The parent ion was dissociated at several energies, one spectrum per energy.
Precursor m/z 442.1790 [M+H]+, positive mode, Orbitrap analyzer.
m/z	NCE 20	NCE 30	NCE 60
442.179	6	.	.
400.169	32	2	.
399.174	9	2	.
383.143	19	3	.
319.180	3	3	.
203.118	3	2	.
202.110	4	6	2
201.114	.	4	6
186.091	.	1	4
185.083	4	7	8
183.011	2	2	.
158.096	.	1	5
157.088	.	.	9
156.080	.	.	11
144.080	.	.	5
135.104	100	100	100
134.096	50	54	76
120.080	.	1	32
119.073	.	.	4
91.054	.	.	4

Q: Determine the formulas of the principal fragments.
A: 400.169 C21H26N3O3S+; 383.143 C21H23N2O3S+; 135.104 C9H13N+; 134.096 C9H12N+; 120.080 C8H10N+
Q: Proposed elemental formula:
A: C23H27N3O4S
Q: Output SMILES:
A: O=S(=O)(Nc1c(C)cc(C)cc1C)c1cc(-c2c(CC)noc2NC(C)=O)ccc1C
Q: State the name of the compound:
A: N-(3-ETHYL-4-{4-METHYL-3-[(2,4,6-TRIMETHYLPHENYL)SULFAMOYL]PHENYL}-1,2-OXAZOL-5-YL)ACETAMIDE
